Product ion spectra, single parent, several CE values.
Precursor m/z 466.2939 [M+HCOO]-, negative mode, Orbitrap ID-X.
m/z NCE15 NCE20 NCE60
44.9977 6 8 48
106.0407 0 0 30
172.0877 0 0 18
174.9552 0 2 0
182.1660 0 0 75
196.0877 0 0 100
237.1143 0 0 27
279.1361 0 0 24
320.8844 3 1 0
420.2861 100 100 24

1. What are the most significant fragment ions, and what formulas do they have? 420.2861 C24H34N7-; 279.1361 C15H15N6-; 172.0877 C10H10N3-; 106.0407 C5H4N3-
2. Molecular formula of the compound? C24H35N7
3. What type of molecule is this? Aminoquinolines and derivatives
4. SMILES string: CCN(CC)CCCC(C)Nc1nc(C)cc(Nc2ccc3nc(C)cc(N)c3c2)n1
